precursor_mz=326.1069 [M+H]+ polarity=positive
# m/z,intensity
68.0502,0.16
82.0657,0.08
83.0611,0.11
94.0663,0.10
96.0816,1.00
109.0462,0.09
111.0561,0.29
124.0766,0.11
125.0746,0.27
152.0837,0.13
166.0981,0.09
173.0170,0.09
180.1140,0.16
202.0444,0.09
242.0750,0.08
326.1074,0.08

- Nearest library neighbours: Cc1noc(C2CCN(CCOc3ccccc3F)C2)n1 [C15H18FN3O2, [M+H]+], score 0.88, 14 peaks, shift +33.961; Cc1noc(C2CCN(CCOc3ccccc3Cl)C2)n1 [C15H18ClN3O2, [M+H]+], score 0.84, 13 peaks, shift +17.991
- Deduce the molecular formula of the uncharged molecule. C15H17ClFN3O2
- Molecular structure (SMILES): Cc1noc(C2CCN(CCOc3ccc(F)cc3Cl)C2)n1
- MS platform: Bruker timsTOF Pro 2
- CE: 40 eV
- CCS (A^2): 173.9
